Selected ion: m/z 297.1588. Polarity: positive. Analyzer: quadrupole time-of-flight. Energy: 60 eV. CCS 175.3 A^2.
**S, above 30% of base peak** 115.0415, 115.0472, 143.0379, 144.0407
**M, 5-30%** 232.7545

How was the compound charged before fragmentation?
[M+H-H2O]+
Mass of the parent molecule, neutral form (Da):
314.1630
Candidate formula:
C18H22N2O3
What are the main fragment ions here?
143.0379 C9H5NO+, 115.0415 C8H5N+
Write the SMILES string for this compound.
COc1nc(C(=O)N(CC(C)(C)O)C2CC2)cc2ccccc12
Common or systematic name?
N-cyclopropyl-N-(2-hydroxy-2-methylpropyl)-1-methoxyisoquinoline-3-carboxamide
